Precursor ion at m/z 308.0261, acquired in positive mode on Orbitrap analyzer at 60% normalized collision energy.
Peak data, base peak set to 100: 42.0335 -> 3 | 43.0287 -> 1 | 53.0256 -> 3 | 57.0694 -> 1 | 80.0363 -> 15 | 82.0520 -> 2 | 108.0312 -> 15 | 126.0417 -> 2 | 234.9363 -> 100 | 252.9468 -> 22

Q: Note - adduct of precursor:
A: [M+H]+
Q: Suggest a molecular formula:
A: C9H14IN3O
Q: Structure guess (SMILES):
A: CCC(C)NC(=O)c1nn(C)cc1I
